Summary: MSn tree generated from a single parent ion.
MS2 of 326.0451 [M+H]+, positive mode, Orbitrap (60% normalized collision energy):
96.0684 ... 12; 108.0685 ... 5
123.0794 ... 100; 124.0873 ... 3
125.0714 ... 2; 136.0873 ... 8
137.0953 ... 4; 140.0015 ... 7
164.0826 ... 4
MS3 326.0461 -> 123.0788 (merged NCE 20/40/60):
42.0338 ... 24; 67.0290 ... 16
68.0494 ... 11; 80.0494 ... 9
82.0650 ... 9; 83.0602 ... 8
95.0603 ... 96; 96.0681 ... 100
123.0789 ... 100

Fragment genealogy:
C14H14Cl2N3O2+ -(C8H5Cl2O2)-> C6H9N3+
Empirical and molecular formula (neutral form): C14H13Cl2N3O2
Canonical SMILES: Cc1cc(C)nc(NC(=O)COc2ccc(Cl)cc2Cl)n1
Exam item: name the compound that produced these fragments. 2-(2,4-dichlorophenoxy)-N-(4,6-dimethylpyrimidin-2-yl)acetamide
